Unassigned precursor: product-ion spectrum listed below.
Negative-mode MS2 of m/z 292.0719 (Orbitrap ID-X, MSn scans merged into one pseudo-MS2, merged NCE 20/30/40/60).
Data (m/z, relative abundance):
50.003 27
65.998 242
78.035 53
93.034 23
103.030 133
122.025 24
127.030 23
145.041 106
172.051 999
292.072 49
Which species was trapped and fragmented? [M-H]-
Proposed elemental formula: C16H11N3O3
Which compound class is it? 1-benzopyrans
Substance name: STAT5 Inhibitor
Please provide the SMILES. O=C(NN=Cc1coc2ccccc2c1=O)c1cccnc1
